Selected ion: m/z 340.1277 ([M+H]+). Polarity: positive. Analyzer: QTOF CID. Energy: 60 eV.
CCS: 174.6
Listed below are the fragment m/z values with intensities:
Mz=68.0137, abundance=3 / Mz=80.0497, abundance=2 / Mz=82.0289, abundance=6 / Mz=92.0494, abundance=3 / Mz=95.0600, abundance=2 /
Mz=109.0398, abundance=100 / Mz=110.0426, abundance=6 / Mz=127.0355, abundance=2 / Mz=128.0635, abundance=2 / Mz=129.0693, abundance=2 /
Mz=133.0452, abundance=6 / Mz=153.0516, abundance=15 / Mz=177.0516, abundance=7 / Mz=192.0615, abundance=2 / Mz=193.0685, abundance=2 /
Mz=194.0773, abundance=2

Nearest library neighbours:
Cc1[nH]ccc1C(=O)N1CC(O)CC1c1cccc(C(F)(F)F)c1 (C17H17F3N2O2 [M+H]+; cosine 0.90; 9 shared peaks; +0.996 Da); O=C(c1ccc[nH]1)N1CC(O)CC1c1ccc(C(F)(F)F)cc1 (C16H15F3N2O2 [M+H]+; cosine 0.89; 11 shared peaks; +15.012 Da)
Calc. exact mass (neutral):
339.1195
Candidate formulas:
C10H22Cl2F3N5 (0.0 ppm), C18H20ClF2NO (+0.8 ppm), C16H16F3N3O2 (+2.8 ppm); 64 CHNOPSFCl formulas within 10 ppm
So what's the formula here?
C16H16F3N3O2
Major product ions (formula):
153.0516 C9H7F2+; 133.0452 C9H6F+; 109.0398 C5H5N2O+; 82.0289 C4H4NO+
Putative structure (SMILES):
Cc1[nH]ncc1C(=O)N1CC(O)CC1c1cccc(C(F)(F)F)c1
